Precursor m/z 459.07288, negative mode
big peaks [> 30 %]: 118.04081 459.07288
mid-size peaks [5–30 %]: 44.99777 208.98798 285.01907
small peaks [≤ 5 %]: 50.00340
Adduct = [M-H]-
Neutral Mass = 460.0817
Formula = C21H15F3N4O3S
Smiles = O=C(NCc1ccc(S(=O)(=O)c2cccc(C(F)(F)F)c2)cc1)c1cnc2[nH]ncc2c1
Instrument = Orbitrap ID-X, MSn scans merged into one pseudo-MS2
Collision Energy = NCE 20/40/45/60 merged
